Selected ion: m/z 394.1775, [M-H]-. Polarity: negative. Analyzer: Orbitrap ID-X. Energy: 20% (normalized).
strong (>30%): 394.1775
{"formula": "C22H25N3O4", "precursor_ion": "C22H24N3O4-", "rdbe": "12"}
